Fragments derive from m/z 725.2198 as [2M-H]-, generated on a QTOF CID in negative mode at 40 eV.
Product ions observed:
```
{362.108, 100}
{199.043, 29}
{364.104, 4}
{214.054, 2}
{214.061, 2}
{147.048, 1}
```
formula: C18H21NO5S
groups: carboxylic acid; methoxy; sulfonamide; benzene ring
smiles: COc1ccc(S(=O)(=O)NC(Cc2ccccc2)C(=O)O)c(C)c1C
